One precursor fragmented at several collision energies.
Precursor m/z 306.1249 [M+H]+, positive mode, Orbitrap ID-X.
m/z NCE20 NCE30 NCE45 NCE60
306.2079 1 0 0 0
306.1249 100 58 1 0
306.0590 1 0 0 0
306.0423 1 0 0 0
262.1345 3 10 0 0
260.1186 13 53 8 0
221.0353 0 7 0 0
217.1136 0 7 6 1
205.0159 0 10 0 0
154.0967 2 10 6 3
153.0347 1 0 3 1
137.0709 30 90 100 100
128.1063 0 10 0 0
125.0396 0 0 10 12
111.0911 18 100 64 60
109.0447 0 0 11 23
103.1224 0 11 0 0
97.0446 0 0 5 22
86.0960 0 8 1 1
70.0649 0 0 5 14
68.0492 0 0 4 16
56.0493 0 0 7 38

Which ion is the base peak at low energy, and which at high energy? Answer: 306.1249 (C15H17FN3O3+) and 137.0709 (C7H9N2O+), respectively.
- Base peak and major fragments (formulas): 262.1345 C14H17FN3O+; 260.1186 C14H15FN3O+; 154.0967 C7H12N3O+; 137.0709 C7H9N2O+; 125.0396 C7H6FO+; 111.0911 C6H11N2+; 109.0447 C7H6F+; 97.0446 C6H6F+
- What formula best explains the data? C15H16FN3O3
- 2D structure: Cc1nn(C)c(C)c1C(=O)NC(C(=O)O)c1ccccc1F
